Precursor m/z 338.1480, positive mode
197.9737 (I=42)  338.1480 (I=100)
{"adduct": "[M+Na]+", "candidate_formulas": "C17H21N3O3 (+1.5 ppm), C14H22FN3O4 (-2.1 ppm), C9H25N5O5S (+3.6 ppm), C16H26ClNO3 (-4.3 ppm), C11H22N7O2P (+4.8 ppm); 17 CHNOPSFCl formulas within 5 ppm", "formula": "C17H21N3O3", "rdbe": "9", "instrument": "Orbitrap ID-X", "collision_energy": "NCE 30%"}
